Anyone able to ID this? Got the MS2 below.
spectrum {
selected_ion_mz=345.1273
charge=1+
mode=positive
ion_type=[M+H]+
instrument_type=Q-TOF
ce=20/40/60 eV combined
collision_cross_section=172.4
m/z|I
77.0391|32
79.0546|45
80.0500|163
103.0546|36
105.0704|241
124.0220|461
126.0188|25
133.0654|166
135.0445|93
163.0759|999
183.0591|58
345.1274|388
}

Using [M+H]+, the arithmetic 345.1273 - 1.0073 gives 344.1200 Da for M.
formula_candidates=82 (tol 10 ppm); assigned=C18H20N2O3S; error=+1.6 ppm; rdbe=10
Fragment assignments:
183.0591 C8H11N2OS+, loss of C10H10O2
163.0759 C10H11O2+, loss of C8H10N2OS
133.0654 C9H9O+, loss of C9H12N2O2S
124.0220 C6H6NS+, loss of C12H15NO3
105.0704 C8H9+, loss of C10H12N2O3S
103.0546 C8H7+, loss of C10H14N2O3S
80.0500 C5H6N+, loss of C13H15NO3S
79.0546 C6H7+, loss of C12H14N2O3S
77.0391 C6H5+, loss of C12H16N2O3S; phenyl
Identified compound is N-[2-(1,3-dioxaindan-5-yl)propan-2-yl]-2-{[(pyridin-4-yl)methyl]sulfanyl}acetamide; C18H20N2O3S; CC(C)(NC(=O)CSCc1ccncc1)c1ccc2c(c1)OCO2
